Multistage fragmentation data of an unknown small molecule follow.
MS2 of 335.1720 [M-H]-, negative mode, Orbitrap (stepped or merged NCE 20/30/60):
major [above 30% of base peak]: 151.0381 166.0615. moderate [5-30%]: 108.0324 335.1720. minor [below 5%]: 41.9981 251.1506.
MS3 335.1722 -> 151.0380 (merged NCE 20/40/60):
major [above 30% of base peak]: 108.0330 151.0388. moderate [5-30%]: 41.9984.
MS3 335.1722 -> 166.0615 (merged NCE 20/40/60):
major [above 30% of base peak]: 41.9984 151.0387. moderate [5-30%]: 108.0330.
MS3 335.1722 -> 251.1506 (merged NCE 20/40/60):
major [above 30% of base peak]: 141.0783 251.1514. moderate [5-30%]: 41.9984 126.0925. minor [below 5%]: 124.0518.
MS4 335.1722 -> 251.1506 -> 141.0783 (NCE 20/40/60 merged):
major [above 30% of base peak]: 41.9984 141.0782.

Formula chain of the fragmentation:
C16H23N4O4- -(C10H18NO2)-> C6H5N3O2-
C16H23N4O4- -(C9H15NO2)-> C7H8N3O2-
C16H23N4O4- -(C4H4O2)-> C12H19N4O2-
{"formula": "C16H24N4O4", "smiles": "COc1ncc(NC(=O)NC2CC(C)(C)OC2(C)C)cc1C(N)=O"}
